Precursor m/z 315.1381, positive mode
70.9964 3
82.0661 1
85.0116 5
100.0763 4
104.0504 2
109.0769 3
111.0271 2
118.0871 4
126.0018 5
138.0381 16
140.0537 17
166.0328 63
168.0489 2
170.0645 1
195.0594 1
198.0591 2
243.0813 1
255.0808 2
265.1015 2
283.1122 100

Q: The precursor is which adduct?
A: [M+H]+
Q: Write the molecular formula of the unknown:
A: C14H22N2O4S
Q: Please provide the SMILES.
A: COC(C)(C)c1nc(C)c(C(=O)N2CCC(O)(CO)C2)s1
Q: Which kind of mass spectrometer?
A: Bruker timsTOF Pro 2
Q: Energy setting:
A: 40 eV
Q: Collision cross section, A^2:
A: 178.0
